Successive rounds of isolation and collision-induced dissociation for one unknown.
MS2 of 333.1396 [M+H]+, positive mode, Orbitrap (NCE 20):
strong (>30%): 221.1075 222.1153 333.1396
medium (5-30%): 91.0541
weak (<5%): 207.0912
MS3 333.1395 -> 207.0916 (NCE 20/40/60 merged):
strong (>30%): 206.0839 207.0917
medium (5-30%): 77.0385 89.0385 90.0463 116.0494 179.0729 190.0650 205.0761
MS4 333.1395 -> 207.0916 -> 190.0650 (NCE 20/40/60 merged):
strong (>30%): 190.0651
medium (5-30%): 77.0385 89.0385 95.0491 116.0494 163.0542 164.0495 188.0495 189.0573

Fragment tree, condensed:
C21H18FN2O+ -(C7H7FO)-> C14H11N2+ -(H3N)-> C14H8N+
1. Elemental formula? C21H17FN2O
2. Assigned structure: Fc1ccc(OCc2nc3ccccc3n2Cc2ccccc2)cc1
